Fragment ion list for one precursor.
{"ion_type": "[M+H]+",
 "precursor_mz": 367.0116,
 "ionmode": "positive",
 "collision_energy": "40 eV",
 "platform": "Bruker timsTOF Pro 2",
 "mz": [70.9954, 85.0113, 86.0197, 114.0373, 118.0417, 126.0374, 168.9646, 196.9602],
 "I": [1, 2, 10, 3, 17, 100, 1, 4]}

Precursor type [M+H]+; M(neutral) = 367.0116 - 1.0073 = 366.0043 Da.
Elemental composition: C15H15BrN2O2S, +1.5 ppm, RDBE 9.
MS2 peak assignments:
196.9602 C8H6BrO+, loss of C7H10N2OS
126.0374 C6H8NS+, loss of C9H8BrNO2
118.0417 C8H6O+, loss of C7H10BrN2OS
Parts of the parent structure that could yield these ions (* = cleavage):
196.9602 *C1COc2ccc(Br)cc21
126.0374 *Cc1nc(C)c(C)s1
118.0417 *c1ccc2c(c1)C(*)CO2
In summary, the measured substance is Cc1nc(CNC(=O)C2COc3ccc(Br)cc32)sc1C, of composition C15H15BrN2O2S.
